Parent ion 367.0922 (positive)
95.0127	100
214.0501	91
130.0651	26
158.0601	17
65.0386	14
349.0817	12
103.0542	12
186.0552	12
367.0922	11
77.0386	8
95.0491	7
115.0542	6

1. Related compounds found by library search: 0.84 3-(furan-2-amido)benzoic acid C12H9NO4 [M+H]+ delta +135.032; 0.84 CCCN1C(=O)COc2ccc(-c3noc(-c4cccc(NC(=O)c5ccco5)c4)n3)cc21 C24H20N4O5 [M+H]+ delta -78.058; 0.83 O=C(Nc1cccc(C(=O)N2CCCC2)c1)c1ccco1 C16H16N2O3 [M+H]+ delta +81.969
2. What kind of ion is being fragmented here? [M+H]+
3. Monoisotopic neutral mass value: 366.0852
4. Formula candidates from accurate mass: C11H15F5N2O6 (-0.3 ppm), C19H14N2O6 (-0.7 ppm), C12H20ClFN6S2 (-3.9 ppm); 73 CHNOPSFCl formulas within 5 ppm
5. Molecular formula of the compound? C19H14N2O6
6. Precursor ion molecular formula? C19H15N2O6+
7. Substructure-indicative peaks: 77.0386 = phenyl
8. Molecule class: Benzene and substituted derivatives / Anilides
9. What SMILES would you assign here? O=C(Nc1ccc(O)c(C(=O)O)c1)c1cccc(NC(=O)c2ccco2)c1
10. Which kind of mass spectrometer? Orbitrap ID-X, MSn scans merged into one pseudo-MS2
11. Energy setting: merged NCE 20/30/40/60
